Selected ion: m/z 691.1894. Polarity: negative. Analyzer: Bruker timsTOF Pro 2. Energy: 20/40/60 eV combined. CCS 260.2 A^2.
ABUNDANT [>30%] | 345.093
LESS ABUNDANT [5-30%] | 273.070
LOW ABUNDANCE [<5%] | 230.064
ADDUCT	[2M-H]-
NEUTRAL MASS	346.0987
FORMULA	C17H18N2O4S
SMILES	Cc1cc(C(=O)Nc2ccc(C(=O)NCCC(=O)O)cc2)c(C)s1
